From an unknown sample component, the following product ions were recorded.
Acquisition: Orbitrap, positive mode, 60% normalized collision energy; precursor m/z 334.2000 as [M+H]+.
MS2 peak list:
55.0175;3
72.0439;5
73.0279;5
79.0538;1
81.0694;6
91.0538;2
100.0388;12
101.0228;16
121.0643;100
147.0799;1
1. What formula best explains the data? C19H27NO4
2. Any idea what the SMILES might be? CCOC(=O)CCC(=O)NCC1(c2ccc(OC)cc2)CCCC1
